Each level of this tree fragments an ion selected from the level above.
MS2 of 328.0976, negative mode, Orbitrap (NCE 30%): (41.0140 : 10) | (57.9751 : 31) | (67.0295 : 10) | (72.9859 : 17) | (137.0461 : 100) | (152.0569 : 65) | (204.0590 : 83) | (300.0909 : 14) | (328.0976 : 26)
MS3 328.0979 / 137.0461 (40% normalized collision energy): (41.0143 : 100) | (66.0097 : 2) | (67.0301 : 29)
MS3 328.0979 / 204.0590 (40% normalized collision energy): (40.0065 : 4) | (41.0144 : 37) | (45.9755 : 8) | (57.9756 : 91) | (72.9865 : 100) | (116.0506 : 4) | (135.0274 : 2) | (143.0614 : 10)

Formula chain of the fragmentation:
C14H14N7OS-, minus C4H4N4O gives C10H10N3S-
1. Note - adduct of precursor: [M-H]-
2. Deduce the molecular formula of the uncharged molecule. C14H15N7OS
3. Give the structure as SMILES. CC(C(=O)Nc1nnc(CCc2ccccc2)s1)n1cnnn1
